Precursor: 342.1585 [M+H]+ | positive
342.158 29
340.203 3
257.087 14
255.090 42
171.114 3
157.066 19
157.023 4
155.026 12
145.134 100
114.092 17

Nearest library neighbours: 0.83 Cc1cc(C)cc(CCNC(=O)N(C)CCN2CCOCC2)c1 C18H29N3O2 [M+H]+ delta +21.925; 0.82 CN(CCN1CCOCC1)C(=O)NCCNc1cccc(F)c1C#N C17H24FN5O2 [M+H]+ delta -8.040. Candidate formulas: C16H24ClN3O3 (+1.8 ppm), C14H26ClF2N3S (+2.4 ppm), C14H23N5O3S (-2.7 ppm), C11H24FN5O4S (-6.1 ppm), C13H28ClN3O3S (-8.1 ppm); 43 CHNOPSFCl formulas within 10 ppm. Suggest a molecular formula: C16H24ClN3O3. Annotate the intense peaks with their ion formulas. 255.090 C12H16ClN2O2+; 145.134 C7H17N2O+; 114.092 C6H12NO+. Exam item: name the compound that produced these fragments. 3-[(4-chloro-2-methoxyphenyl)methyl]-1-methyl-1-[2-(morpholin-4-yl)ethyl]urea. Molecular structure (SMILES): COc1cc(Cl)ccc1CNC(=O)N(C)CCN1CCOCC1. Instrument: Bruker timsTOF Pro 2. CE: 20 eV. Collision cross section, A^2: 179.3.
